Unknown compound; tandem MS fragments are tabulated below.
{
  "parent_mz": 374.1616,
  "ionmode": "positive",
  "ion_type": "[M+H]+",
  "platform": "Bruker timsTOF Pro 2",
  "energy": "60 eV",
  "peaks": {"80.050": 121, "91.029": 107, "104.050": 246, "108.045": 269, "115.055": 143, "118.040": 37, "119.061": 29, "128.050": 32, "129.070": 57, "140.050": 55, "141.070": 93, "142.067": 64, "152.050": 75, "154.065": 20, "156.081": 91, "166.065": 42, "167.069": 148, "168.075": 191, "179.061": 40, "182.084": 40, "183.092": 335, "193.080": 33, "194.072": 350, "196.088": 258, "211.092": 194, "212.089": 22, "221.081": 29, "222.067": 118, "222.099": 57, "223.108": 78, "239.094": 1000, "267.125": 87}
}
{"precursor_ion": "C21H20N5O2+", "fragments": "239.094 C13H11N4O+; 194.072 C12H8N3+; 108.045 C6H6NO+", "formula": "C21H19N5O2", "rdbe": "15", "smiles": "n1c(-c2ccccc2)cc(C(=O)NCc2ccc(O)nc2)c2cnn(CC)c12"}
